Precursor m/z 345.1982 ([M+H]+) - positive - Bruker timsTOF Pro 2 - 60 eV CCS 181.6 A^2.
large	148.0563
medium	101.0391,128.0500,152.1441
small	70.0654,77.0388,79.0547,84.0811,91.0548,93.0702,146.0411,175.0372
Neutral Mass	344.1900
Precursor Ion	C20H26FN2O2+
Fragments	152.1441 C10H18N+, 148.0563 C9H7FN+, 101.0391 C8H5+, 93.0702 C7H9+, 77.0388 C6H5+, 70.0654 C4H8N+
Diagnostic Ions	77.0388 = phenyl, 70.0654 = pyrrolinium (proline/pyrrolidine immonium)
Formula	C20H25FN2O2
Rdbe	9
Groups	amide, alcohol, benzene ring, indole, pyrrolidine, aryl fluoride
Smiles	O=C(Cc1c[nH]c2cc(F)ccc12)N1CCCC1C1CCCCC1O
